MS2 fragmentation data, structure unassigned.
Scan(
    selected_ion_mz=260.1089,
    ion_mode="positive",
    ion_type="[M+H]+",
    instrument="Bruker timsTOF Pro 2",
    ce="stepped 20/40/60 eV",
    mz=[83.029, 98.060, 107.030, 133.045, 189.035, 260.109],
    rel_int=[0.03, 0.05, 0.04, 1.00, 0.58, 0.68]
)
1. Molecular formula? C15H14FNO2
2. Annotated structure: Fc1ccccc1-c1ccc(C(=O)N2CCCC2)o1
3. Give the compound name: 1-[5-(2-fluorophenyl)furan-2-carbonyl]pyrrolidine
